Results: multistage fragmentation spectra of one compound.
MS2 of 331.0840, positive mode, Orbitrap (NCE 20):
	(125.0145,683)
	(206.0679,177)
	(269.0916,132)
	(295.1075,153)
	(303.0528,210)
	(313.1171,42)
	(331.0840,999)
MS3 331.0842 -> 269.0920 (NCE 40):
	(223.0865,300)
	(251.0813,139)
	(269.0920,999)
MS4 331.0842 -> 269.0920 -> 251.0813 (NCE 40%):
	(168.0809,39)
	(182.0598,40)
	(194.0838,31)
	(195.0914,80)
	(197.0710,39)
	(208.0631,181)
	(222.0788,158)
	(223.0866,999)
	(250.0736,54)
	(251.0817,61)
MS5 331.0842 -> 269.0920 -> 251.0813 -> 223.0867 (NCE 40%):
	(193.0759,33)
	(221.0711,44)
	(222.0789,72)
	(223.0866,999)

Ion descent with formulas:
C17H16ClN2O3+ -(C2H3Cl)-> C15H13N2O3+ -(H2O)-> C15H11N2O2+ -(CO)-> C14H11N2O+
Name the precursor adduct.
[M+H]+
Suggest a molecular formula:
C17H15ClN2O3
SMILES:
CCOC(=O)c1cn2cccc(OCc3ccc(Cl)cc3)c2n1
